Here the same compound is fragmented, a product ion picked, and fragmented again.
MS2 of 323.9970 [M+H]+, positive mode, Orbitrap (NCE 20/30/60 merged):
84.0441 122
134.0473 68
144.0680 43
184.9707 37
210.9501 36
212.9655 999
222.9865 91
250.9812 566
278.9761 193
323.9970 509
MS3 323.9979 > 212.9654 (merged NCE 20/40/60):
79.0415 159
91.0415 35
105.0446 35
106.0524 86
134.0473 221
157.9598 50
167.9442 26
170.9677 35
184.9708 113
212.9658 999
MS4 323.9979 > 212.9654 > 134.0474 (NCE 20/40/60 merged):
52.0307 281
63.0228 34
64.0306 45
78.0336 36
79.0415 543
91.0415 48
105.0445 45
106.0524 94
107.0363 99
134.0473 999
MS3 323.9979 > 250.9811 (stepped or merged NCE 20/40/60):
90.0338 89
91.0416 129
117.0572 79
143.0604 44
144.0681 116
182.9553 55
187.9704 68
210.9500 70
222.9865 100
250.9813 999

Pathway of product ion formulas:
C12H11BrN3O3+ -(C5H5NO2)-> C7H6BrN2O+ -(Br)-> C7H6N2O+
C12H11BrN3O3+ -(C2H3NO2)-> C10H8BrN2O+
{"formula": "C12H10BrN3O3", "smiles": "O=C1CCC(N2Cc3cc(Br)cnc3C2=O)C(=O)N1", "name": "3-(3-bromo-7-oxo-5,7-dihydro-6H-pyrrolo[3,4-b]pyridin-6-yl)piperidine-2,6-dione"}
